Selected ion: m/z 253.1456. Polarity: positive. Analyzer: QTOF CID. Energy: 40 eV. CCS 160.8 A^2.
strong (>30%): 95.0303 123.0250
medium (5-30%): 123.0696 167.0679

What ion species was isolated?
[M+H]+
Exact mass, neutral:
252.1386
Which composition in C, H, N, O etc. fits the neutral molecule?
C12H17FN4O
Assigned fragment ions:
123.0250 C7H4FO+; 95.0303 C6H4F+
Structure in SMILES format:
CCNC(N)=NCCNC(=O)c1ccc(F)cc1
